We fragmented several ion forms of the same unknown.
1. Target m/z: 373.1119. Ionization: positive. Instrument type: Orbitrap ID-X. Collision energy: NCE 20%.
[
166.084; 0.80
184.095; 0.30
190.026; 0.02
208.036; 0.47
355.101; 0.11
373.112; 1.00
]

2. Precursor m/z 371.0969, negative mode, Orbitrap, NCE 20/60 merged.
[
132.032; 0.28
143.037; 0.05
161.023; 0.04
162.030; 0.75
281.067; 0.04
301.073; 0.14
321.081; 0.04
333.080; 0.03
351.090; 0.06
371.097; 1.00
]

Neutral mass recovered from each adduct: 372.1046 from 373.1119 as [M+H]+, 372.1042 from 371.0969 as [M-H]-.
{"formula": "C15H15F3N4O4", "fragments": "from the [M+H]+ precursor, 355.101 C15H14F3N4O3+, 184.095 C7H13F3NO+, 166.084 C7H11F3N+", "smiles": "O=C(c1n[nH]c2ccc([N+](=O)[O-])cc12)N1CCC(C(F)(F)F)C(CO)C1"}
